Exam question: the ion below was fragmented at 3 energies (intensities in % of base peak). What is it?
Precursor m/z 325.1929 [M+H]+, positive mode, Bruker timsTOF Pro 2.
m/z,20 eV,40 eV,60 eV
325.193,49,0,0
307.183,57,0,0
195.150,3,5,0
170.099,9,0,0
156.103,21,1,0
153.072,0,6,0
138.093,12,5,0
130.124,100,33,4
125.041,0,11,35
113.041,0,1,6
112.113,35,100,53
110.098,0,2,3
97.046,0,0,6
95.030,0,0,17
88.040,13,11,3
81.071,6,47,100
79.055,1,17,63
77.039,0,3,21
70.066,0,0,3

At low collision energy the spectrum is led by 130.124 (C7H16NO+); at high energy, 81.071 (C6H9+) takes over.
1. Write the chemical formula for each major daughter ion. 307.183 C17H24FN2O2+; 156.103 C8H14NO2+; 130.124 C7H16NO+; 125.041 C7H6FO+; 112.113 C7H14N+; 95.030 C6H4F+; 81.071 C6H9+
2. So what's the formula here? C17H25FN2O3
3. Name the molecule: 1-[1-(3-fluorophenoxy)propan-2-yl]-3-[(2-hydroxycyclopentyl)methyl]-3-methylurea
4. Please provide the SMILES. CC(COc1cccc(F)c1)NC(=O)N(C)CC1CCCC1O
